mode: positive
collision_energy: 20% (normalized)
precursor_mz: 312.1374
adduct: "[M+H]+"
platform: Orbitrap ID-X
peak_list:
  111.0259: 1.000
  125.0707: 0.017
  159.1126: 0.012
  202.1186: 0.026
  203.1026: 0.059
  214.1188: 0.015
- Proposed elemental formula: C14H21N3O3S
- Output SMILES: COCC(=O)N1CCN(C(=O)NCc2ccc(C)s2)CC1
